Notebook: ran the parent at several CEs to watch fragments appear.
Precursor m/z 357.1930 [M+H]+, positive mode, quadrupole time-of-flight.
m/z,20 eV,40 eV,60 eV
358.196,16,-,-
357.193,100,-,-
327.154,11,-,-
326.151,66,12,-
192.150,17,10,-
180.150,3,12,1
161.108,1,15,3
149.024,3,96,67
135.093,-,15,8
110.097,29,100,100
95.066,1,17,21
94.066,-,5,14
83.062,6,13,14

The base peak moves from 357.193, C19H25N4O3+, at the lowest energy to 110.097, C7H12N+, at the highest.
Formula: C19H24N4O3
Smiles: CN1CCCC(CNC(=O)c2cccc3c2OCO3)C1c1cncn1C
